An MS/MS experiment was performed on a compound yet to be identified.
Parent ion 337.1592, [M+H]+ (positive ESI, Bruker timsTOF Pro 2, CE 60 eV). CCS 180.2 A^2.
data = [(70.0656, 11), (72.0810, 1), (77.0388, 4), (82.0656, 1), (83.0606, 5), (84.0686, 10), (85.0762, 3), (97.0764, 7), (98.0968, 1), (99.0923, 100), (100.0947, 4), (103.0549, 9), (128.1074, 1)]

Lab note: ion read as [M+H]+, so M = 337.1592 - 1.0073 = 336.1519 Da.
A 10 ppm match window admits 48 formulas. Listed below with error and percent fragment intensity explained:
C17H22ClFN4 +0.7 ppm, 97%
C12H19F3N6O2 -0.7 ppm, 97%
C17H24N2O3S +3.5 ppm, 97%
C18H17FN6 +6.1 ppm, 97%
C14H20N6O4 -8.0 ppm, 97%
Coverage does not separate C17H24N2O3S from C18H17FN6; the formula is C17H24N2O3S (+3.5 ppm, RDBE 7).
With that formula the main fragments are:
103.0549 C8H7+, loss of C9H18N2O3S
99.0923 C5H11N2+, loss of C12H14O3S
97.0764 C5H9N2+, loss of C12H16O3S
85.0762 C4H9N2+, loss of C13H16O3S
84.0686 C4H8N2+, loss of C13H17O3S
83.0606 C4H7N2+, loss of C13H18O3S
77.0388 C6H5+, loss of C11H20N2O3S; phenyl
70.0656 C4H8N+, loss of C13H17NO3S
Each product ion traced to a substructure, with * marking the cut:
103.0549 *c1ccc(C=C)cc1
99.0923 *CN1CCN(*)CC1
97.0764 *CN1CCN(*)CC1
85.0762 *N1CCN(*)CC1
Final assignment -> 1-(4-ethenylbenzenesulfonyl)-4-[(oxolan-3-yl)methyl]piperazine, C17H24N2O3S, C=Cc1ccc(S(=O)(=O)N2CCN(CC3CCOC3)CC2)cc1
